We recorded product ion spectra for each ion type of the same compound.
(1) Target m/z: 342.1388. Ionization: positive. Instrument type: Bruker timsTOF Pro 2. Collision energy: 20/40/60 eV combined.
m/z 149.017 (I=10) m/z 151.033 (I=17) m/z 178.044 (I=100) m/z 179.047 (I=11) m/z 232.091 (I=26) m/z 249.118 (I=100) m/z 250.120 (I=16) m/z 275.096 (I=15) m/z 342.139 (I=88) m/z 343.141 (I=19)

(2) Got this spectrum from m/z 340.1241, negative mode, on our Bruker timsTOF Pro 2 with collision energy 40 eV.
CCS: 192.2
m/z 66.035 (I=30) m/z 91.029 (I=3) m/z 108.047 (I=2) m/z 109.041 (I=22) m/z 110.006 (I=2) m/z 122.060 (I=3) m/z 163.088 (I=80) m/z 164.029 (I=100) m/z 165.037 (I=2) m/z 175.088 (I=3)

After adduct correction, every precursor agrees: 341.1315 from 342.1388 as [M+H]+; 341.1314 from 340.1241 as [M-H]-.
{"formula": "C17H19N5OS", "fragments": "from the [M-H]- precursor, 175.088 C10H11N2O-, 164.029 C7H6N3S-, 163.088 C9H11N2O-, 109.041 C5H5N2O-, 66.035 C4H4N-", "smiles": "Cc1cc2c(N3CCC(NC(=O)c4ccc[nH]4)CC3)ncnc2s1"}
